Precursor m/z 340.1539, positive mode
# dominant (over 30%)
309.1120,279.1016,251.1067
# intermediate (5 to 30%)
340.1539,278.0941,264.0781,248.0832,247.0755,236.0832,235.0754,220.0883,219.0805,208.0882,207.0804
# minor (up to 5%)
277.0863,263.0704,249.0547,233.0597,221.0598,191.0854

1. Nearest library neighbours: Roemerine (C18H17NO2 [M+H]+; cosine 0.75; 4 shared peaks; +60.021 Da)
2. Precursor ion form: [M+H]+
3. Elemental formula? C20H21NO4
4. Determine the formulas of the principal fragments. 309.1120 C19H17O4+, 279.1016 C18H15O3+, 251.1067 C17H15O2+, 236.0832 C16H12O2+, 220.0883 C16H12O+
5. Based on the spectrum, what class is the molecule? Aporphines
6. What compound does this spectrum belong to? L-dicentrine
7. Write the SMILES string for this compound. C1CN(C)C2Cc3cc(OC)c(OC)cc3-c3c4c(cc1c32)OCO4
8. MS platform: Orbitrap ID-X
9. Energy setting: NCE 20/30/60 merged
